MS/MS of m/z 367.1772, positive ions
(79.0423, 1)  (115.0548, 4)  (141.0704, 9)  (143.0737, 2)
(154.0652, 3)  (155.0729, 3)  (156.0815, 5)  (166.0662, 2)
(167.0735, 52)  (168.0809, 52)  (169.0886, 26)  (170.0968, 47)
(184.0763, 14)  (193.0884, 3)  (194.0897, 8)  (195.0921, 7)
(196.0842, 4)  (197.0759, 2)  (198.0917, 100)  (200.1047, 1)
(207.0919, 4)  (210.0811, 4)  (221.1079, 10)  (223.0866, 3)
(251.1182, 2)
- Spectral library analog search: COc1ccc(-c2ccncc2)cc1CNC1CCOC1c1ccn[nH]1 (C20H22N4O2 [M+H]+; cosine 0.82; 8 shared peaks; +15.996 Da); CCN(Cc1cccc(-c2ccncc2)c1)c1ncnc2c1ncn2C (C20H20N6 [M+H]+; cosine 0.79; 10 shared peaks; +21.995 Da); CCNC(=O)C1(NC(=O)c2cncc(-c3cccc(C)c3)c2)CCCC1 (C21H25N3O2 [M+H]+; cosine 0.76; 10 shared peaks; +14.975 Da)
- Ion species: [M+H]+
- Formula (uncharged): C20H22N4O3
- Proposed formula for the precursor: C20H23N4O3+
- Which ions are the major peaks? 221.1079 C15H13N2+; 198.0917 C13H12NO+; 195.0921 C13H11N2+; 184.0763 C12H10NO+; 170.0968 C12H12N+; 169.0886 C12H11N+; 168.0809 C12H10N+; 167.0735 C12H9N+
- Give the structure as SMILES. COc1ccc(-c2ccncc2)cc1CN1CCOCC1c1nc(C)no1
- What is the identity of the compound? 4-{[2-methoxy-5-(pyridin-4-yl)phenyl]methyl}-3-(3-methyl-1,2,4-oxadiazol-5-yl)morpholine
- Instrument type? Bruker timsTOF Pro 2
- Which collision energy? 60 eV
- CCS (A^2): 189.1
